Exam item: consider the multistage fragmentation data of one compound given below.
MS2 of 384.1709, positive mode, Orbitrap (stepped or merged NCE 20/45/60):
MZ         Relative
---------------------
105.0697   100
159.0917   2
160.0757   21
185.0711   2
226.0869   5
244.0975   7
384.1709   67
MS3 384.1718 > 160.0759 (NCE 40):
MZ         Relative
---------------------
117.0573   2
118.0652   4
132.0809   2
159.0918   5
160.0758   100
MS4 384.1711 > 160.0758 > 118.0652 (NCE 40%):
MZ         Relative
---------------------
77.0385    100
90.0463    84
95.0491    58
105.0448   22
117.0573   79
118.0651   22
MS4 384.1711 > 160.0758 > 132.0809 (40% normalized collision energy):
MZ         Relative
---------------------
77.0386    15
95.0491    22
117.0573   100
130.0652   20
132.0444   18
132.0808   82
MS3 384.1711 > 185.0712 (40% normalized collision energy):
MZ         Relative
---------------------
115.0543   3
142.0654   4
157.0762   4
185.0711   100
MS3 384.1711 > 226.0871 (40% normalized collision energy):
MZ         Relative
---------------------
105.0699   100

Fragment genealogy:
C24H22N3O2+ -(C13H13NO)-> C11H9N2O+
C24H22N3O2+ -(C10H10N2)-> C14H12NO2+
ADDUCT: [M+H]+
FORMULA: C24H21N3O2
SMILES: Cc1cc(NC(=O)c2cccn(Cc3ccccc3C)c2=O)c2ccccc2n1
